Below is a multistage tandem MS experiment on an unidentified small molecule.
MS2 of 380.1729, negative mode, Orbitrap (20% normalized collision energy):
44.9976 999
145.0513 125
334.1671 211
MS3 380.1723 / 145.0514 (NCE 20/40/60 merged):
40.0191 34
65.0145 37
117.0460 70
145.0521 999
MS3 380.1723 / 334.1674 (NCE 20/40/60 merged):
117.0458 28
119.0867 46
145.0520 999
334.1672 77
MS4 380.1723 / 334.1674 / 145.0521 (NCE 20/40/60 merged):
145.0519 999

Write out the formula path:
C20H22N5O3-, minus C13H17NO3 gives C7H5N4-
C20H22N5O3-, minus CH2O2 gives C19H20N5O-, minus C12H15NO gives C7H5N4-
1. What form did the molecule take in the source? [M+HCOO]-
2. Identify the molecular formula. C19H21N5O
3. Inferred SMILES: c1nccnc1-c1ccn(CCNC(=O)C(CC)c2ccccc2)n1
